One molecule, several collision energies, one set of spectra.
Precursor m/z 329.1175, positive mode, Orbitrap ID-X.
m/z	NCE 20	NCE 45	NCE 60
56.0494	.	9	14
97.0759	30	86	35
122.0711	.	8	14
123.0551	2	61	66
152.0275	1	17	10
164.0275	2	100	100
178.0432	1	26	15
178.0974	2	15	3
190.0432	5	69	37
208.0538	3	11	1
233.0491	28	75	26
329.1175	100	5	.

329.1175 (C15H17N6OS+) dominates at low energy and 164.0275 (C7H6N3S+) at high energy.
Adduct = [M+H]+
Fragments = 233.0491 C10H9N4OS+; 190.0432 C9H8N3S+; 178.0974 C9H12N3O+; 178.0432 C8H8N3S+; 164.0275 C7H6N3S+; 152.0275 C6H6N3S+; 123.0551 C6H7N2O+; 122.0711 C6H8N3+
Formula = C15H16N6OS
Smiles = n1cnc2ccsc2c1N1CC(NC(=O)c2cc(C)nn2C)C1
